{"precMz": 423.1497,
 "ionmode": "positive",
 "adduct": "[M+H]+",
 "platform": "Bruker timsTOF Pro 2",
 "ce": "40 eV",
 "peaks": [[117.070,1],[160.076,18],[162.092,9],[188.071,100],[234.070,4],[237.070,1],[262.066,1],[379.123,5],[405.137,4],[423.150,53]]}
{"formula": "C22H22N4O3S", "fragments": "188.071 C11H10NO2+; 162.092 C10H12NO+; 160.076 C10H10NO+", "name": "N-[2-(morpholin-4-yl)-1,3-benzothiazol-6-yl]-3-(2-oxopyrrolidin-1-yl)benzamide", "smiles": "c1(C(=O)Nc2ccc3nc(N4CCOCC4)sc3c2)cccc(N2CCCC2=O)c1"}
